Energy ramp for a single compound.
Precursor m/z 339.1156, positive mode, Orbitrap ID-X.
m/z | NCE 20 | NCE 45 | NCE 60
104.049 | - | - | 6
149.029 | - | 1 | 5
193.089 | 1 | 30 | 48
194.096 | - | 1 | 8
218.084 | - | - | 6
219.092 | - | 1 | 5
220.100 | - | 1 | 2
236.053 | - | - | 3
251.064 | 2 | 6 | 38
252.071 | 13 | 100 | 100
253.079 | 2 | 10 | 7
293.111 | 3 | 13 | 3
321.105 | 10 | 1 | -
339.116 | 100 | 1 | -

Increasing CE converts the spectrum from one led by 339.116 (C19H19N2O2S+) to one led by 252.071 (C15H12N2S+).
1. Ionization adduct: [M+H]+
2. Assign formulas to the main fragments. 293.111 C18H17N2S+; 253.079 C15H13N2S+; 252.071 C15H12N2S+; 251.064 C15H11N2S+
3. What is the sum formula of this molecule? C19H18N2O2S
4. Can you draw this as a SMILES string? c1ccccc1-c1[nH]c(SC(CC)C(=O)O)nc1-c1ccccc1
5. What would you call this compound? 2-[(4,5-diphenyl-1H-imidazol-2-yl)sulfanyl]butanoic acid
